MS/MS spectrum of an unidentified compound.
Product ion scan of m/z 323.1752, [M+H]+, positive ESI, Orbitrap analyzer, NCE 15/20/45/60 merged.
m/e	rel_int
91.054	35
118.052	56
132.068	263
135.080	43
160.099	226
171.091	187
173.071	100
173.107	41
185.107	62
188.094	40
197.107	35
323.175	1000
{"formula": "C20H22N2O2", "smiles": "C1CCOC1c1nc2ccccc2n1CCOc1ccccc1C"}
